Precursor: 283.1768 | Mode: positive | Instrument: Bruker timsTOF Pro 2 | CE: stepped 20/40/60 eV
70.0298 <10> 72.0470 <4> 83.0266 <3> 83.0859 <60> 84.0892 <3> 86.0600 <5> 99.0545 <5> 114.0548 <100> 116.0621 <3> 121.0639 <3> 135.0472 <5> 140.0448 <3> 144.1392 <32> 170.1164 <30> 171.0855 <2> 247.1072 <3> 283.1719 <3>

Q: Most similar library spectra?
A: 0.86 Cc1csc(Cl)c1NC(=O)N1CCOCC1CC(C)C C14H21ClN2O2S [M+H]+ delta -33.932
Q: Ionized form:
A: [M+H]+
Q: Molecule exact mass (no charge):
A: 282.1692
Q: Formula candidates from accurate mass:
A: C13H22N4O3 (+1.2 ppm), C11H24F2N4S (+1.9 ppm), C12H26O7 (+5.9 ppm); 11 CHNOPSFCl formulas within 10 ppm
Q: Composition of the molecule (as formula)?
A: C13H22N4O3
Q: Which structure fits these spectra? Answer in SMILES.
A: Cc1noc(CNC(=O)N2CCOCC2CC(C)C)n1
